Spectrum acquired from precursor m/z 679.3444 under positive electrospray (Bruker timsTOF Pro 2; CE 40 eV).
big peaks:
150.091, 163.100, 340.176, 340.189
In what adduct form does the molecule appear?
[2M+H]+
Which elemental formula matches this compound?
C18H21N5O2
Any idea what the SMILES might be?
COc1cccc(CC(N)C(=O)Nc2cnc3c(c2)c(C)nn3C)c1
